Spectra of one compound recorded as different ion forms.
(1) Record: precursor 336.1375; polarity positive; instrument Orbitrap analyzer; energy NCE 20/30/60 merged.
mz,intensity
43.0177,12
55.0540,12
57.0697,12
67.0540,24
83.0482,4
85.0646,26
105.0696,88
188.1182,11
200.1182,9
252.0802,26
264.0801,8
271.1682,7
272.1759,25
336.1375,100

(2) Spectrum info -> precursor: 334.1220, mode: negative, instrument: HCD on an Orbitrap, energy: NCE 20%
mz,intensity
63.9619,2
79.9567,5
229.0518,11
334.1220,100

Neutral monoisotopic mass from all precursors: 335.1302 from 336.1375 as [M+H]+, 335.1293 from 334.1220 as [M-H]-.
MolecularFormula: C16H21N3O3S. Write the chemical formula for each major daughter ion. from the [M-H]- precursor, 229.0518 C8H11N3O3S-; 79.9567 O3S-. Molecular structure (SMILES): Cc1cccc(CS(=O)(=O)Nc2cnn(C3CCOCC3)c2)c1.
